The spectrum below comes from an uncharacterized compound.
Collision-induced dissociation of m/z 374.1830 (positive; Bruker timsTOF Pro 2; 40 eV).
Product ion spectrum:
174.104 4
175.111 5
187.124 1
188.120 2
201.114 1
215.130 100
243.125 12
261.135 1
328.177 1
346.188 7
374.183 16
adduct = [M+H]+
neutral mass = 373.1750
neutral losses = CO (carbon monoxide) to 346.188
formula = C18H23N5O4
groups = carboxylic acid; amide; morpholine; pyrazole; pyrimidine
smiles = Cc1cc(C)nc(-n2nc(C)c(CC(=O)N3CCOC(C(=O)O)C3)c2C)n1
